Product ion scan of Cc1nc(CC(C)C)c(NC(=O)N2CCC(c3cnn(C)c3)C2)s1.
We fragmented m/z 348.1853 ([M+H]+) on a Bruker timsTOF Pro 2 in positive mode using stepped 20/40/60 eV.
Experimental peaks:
125.018;16 [C5H5N2S+]
126.025;11 [C5H6N2S+]
135.092;2 [C8H11N2+]
152.119;11 [C8H14N3+]
154.020;13
197.075;100 [C9H13N2OS+]
348.186;42 [C17H26N5OS+]
